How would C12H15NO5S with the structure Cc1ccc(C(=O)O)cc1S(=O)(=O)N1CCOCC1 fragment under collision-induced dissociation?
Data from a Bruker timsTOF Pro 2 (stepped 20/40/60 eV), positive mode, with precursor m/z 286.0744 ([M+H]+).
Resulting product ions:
77.0385 280
79.0545 114
86.0601 418
87.0679 236
89.0387 79
91.0545 103
107.0494 459
117.0342 27
119.0500 41
135.0446 671
163.0507 89
183.0116 88
199.0067 118
268.0642 999
270.0604 46
286.0755 106
